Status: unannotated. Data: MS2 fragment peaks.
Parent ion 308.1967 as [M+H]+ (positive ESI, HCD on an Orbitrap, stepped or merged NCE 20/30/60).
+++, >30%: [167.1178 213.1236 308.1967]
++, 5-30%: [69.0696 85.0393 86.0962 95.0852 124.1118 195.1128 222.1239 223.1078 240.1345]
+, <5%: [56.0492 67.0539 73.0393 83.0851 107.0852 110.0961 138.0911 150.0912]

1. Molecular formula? C16H25N3O3
2. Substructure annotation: amide; imide; urea
3. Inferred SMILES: CC1CCCCC12NC(=O)N(CC(=O)NC1CCCC1)C2=O
